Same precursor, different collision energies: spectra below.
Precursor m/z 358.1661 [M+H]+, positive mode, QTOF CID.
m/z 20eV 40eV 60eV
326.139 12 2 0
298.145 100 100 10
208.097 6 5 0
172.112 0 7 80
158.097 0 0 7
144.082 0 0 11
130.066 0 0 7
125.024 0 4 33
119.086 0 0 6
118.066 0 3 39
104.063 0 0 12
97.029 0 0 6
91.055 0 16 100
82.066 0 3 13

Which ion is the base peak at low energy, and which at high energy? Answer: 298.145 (C18H20NO3+) and 91.055 (C7H7+), respectively.
Fragments: 326.139 C19H20NO4+; 298.145 C18H20NO3+; 172.112 C12H14N+; 144.082 C10H10N+; 125.024 C6H5O3+; 118.066 C8H8N+; 104.063 C8H8+; 91.055 C7H7+
Formula: C20H23NO5
Smiles: COC(C(=O)N1CCC(Cc2occc2C(=O)O)CC1)c1ccccc1
